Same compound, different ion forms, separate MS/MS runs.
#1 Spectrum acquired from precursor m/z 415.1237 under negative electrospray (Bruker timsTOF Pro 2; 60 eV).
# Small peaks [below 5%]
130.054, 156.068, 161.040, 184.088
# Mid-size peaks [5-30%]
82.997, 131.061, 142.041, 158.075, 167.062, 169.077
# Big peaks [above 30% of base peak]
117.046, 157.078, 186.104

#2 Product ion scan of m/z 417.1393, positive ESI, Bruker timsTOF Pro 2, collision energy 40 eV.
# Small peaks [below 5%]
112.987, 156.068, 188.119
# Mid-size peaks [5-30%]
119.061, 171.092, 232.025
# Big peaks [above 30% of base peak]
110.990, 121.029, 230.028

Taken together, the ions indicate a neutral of 416.1310 from 415.1237 as [M-H]-; 416.1320 from 417.1393 as [M+H]+.
- Formula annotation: C23H20N4O2S
- MS2 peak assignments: from the [M+H]+ precursor, 230.028 C12H8NO2S+; 171.092 C11H11N2+; 119.061 C7H7N2+; 110.990 C5H3OS+
- Top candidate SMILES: N1(C(=O)c2ccc(NC(=O)c3cccs3)cc2)CCCC1c1nc2ccccc2[nH]1
